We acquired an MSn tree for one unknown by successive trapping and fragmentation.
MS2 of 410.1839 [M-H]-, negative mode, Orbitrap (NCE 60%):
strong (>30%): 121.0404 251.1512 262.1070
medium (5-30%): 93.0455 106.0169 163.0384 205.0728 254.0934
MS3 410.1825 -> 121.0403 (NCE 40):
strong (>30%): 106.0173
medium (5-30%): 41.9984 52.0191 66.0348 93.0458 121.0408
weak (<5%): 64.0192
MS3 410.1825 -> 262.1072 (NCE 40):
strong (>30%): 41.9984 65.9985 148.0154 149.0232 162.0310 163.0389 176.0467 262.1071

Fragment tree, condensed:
C21H24N5O4- -(C9H10NO)-> C12H14N4O3-
1. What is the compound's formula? C21H25N5O4
2. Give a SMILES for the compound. Cc1ccc(-n2c(=O)[nH]c3c(C(=O)NCCN4CCOCC4)cn(C)c3c2=O)cc1
